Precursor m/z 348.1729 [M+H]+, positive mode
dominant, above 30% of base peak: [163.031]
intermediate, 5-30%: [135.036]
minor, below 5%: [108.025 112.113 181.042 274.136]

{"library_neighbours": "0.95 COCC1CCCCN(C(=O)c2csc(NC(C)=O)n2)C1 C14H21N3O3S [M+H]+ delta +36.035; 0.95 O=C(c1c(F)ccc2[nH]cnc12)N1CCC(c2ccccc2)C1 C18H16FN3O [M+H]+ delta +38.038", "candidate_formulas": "C18H22FN3O3 (+3.2 ppm), C14H28ClF2NO4 (-5.4 ppm), C11H27F2N5OS2 (+9.0 ppm), C12H27ClFN3O5 (+9.5 ppm); 51 CHNOPSFCl formulas within 10 ppm", "formula": "C18H22FN3O3", "smiles": "CCOC(=O)C1(C(C)C)CCN(C(=O)c2cc(F)cc3[nH]cnc23)C1", "instrument": "Bruker timsTOF Pro 2", "collision_energy": "40 eV", "ccs": "181.9"}
